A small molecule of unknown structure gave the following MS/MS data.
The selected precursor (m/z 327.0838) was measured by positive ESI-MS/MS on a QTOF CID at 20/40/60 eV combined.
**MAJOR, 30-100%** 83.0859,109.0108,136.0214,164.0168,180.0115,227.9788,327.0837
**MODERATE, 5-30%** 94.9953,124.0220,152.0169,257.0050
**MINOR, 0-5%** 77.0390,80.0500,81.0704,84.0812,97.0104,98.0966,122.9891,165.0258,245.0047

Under [M+H]+, neutral M equals 327.0838 - 1.0073 = 326.0765 Da.
82 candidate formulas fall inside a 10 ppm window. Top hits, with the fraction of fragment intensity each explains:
C14H16ClFN4S -0.9 ppm, 93%
C14H18N2O3S2 +2.0 ppm, 100%
C9H13F3N6O2S -2.3 ppm, 93%
C10H14F3N4O3P +3.0 ppm, 92%
C16H17Cl2FN2 +3.8 ppm, 90%
On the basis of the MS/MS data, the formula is C14H18N2O3S2 (+2.0 ppm; 7 rings and double bonds).
How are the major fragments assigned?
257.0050 C9H9N2O3S2+, loss of C5H10
227.9788 C8H6NO3S2+, loss of C6H13N
164.0168 C8H6NOS+, loss of C6H13NO2S
152.0169 C7H6NOS+, loss of C7H13NO2S
136.0214 C7H6NS+, loss of C7H13NO3S
124.0220 C6H6NS+, loss of C8H13NO3S
83.0859 C6H11+, loss of C8H8N2O3S2
Structural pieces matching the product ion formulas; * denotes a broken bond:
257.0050 *CN(*)S(=O)(=O)c1ccc2c(c1)sc(=O)n2C
227.9788 *S(=O)(=O)c1ccc2c(c1)sc(=O)n2C
164.0168 *c1ccc2c(c1)sc(=O)n2C
152.0169 *c1ccc2c(c1)sc(=O)n2*
Pretty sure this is Cn1c(=O)sc2cc(S(=O)(=O)N3CCCC3(C)C)ccc21 - formula checks out as C14H18N2O3S2.
